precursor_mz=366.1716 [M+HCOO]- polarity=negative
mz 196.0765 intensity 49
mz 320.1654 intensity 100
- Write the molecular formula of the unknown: C21H23NO2
- Assign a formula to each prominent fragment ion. 320.1654 C21H22NO2-; 196.0765 C13H10NO-
- Predicted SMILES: O=C(CCC1CCCC1)Nc1ccc(C(=O)c2ccccc2)cc1
- Instrument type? Orbitrap ID-X, MSn scans merged into one pseudo-MS2
- Which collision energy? merged NCE 15/20/40/60
